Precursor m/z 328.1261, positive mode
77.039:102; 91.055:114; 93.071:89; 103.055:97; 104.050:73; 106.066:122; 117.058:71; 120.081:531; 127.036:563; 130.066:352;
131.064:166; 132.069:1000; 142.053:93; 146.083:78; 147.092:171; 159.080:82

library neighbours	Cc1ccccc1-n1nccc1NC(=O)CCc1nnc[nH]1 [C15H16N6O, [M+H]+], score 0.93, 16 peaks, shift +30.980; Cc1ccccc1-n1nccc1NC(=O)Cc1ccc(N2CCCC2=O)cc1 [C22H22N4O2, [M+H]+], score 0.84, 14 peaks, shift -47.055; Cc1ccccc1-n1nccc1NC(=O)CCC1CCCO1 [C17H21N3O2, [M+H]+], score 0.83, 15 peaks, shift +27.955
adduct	[M+H]+
candidate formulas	C18H15F2N3O (+1.5 ppm), C10H19F2N5O3S (+3.5 ppm), C12H25NO5S2 (+4.3 ppm), C10H14FN9O3 (-4.7 ppm), C7H17F4N5O5 (+6.9 ppm); 51 CHNOPSFCl formulas within 10 ppm
formula	C18H15F2N3O
fragments	127.036 C7H5F2+, 91.055 C7H7+
smiles	Cc1ccccc1-n1nccc1NC(=O)Cc1ccc(F)cc1F
instrument	Bruker timsTOF Pro 2
collision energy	60 eV
ccs	167.4
